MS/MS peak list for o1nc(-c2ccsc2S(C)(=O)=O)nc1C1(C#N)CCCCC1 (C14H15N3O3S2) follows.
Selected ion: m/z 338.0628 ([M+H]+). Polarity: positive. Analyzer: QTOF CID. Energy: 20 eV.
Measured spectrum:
#M/Z;I(rel);Annotation
81.070;36;C6H9+
108.081;100;C7H10N+
140.004;71;
202.994;26;C6H7N2O2S2+
338.063;93;C14H16N3O3S2+
